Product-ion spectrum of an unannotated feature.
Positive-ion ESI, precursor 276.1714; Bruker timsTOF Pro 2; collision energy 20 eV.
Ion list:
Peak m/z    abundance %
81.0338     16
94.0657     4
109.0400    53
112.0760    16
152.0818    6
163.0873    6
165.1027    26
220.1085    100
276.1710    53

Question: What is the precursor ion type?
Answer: [M+H]+
Question: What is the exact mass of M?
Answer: 275.1634
Question: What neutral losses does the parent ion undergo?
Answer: C4H8 (butene) to 220.1085
Question: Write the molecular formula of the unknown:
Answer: C15H21N3O2
Question: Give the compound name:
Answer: 1-tert-butyl-N-[(furan-3-yl)methyl]-N,5-dimethyl-1H-pyrazole-4-carboxamide
Question: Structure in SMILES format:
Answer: o1ccc(CN(C)C(=O)c2cnn(C(C)(C)C)c2C)c1
